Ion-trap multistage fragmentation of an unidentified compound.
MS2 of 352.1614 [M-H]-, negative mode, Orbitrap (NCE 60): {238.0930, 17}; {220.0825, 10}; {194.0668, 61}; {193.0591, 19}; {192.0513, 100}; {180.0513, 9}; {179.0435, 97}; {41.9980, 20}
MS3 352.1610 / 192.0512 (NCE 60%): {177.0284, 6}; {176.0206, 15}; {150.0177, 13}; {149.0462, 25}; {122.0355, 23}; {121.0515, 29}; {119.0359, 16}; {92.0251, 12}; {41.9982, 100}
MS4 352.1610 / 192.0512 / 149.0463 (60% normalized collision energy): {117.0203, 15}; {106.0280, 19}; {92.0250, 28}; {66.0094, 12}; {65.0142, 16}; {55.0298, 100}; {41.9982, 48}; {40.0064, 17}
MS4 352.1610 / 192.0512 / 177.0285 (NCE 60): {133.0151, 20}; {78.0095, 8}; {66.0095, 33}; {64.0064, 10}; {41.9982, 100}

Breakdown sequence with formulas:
C15H22N5O5-, minus C8H16O3 gives C7H6N5O2-, minus CHNO gives C6H5N4O-
C15H22N5O5-, minus C8H16O3 gives C7H6N5O2-, minus CH3 gives C6H3N5O2-
Formula: C15H23N5O5
Smiles: C=CCOCC(O)Cn1c(NCC(C)O)nc2c1c(=O)[nH]c(=O)n2C
Name: 7-(3-(allyloxy)-2-hydroxypropyl)-8-((2-hydroxypropyl)amino)-3-methyl-1H-purine-2,6(3H,7H)-dione
